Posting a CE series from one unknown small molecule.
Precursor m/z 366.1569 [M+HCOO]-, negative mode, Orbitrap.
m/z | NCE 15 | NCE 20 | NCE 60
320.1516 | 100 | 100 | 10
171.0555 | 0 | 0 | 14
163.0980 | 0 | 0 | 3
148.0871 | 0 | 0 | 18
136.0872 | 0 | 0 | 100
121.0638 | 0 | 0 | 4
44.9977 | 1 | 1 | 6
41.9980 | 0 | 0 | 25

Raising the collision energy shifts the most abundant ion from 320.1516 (C18H18N5O-) to 136.0872 (C7H10N3-).
Question: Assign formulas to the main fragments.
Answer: 320.1516 C18H18N5O-; 171.0555 C10H7N2O-; 148.0871 C8H10N3-; 136.0872 C7H10N3-; 41.9980 CNO-
Question: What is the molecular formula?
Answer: C18H19N5O
Question: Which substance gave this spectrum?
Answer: 6-[4-(5-METHYL-4H-1,2,4-TRIAZOL-3-YL)PIPERIDINE-1-CARBONYL]QUINOLINE
Question: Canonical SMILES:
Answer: Cc1nc(C2CCN(C(=O)c3ccc4ncccc4c3)CC2)n[nH]1
